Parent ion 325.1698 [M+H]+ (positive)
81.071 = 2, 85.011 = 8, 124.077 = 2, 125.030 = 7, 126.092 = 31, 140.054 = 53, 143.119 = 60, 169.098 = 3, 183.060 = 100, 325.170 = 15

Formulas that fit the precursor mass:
C15H24N4O2S (+1.6 ppm), C15H21FN4O3 (+8.5 ppm), C10H22F2N8S (-9.6 ppm), C19H26ClFO (-9.6 ppm); 33 CHNOPSFCl formulas within 10 ppm
Elemental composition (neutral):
C15H24N4O2S
Ring/double-bond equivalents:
6
Candidate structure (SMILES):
CCc1nc(CCNC(=O)N2CCCC(CC(N)=O)C2)cs1
Instrument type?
Bruker timsTOF Pro 2
Energy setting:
stepped 20/40/60 eV
CCS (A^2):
175.9
